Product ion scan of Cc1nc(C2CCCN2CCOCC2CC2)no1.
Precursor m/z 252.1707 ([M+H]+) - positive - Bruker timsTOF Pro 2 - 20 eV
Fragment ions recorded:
252.1709[7] / 180.1138[4] / 168.1388[100] / 114.0915[6] / 98.0968[8]
CCS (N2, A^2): 157.7
